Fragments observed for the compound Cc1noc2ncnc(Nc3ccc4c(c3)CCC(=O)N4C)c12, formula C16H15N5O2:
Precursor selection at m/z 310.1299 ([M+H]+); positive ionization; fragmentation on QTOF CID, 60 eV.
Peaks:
ABUNDANT (above 30% of base peak): m/z 117.0590	118.0658	133.0771	147.0924	155.0614	175.0872	182.0719
LESS ABUNDANT (5-30%): m/z 82.0297	91.0551	131.0720	132.0807	225.0904
Collision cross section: 179.1
